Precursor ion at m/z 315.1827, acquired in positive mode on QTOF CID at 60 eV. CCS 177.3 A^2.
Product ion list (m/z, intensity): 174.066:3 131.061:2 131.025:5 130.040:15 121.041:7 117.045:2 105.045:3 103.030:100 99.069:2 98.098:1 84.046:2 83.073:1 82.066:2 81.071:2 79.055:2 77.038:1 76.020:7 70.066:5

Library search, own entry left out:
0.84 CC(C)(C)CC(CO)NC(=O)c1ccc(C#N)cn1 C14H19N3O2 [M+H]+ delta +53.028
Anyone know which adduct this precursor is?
[M+H]+
What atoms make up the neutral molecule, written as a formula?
C17H22N4O2
Annotated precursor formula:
C17H23N4O2+
Formula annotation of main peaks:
131.025 C7H3N2O+; 130.040 C7H4N3+; 121.041 C6H5N2O+; 103.030 C6H3N2+; 76.020 C5H2N+; 70.066 C4H8N+
How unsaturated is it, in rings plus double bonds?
9
Resolved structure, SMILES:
CN(CC1CC1)CC1CN(C(=O)c2ccc(C#N)cn2)CCO1
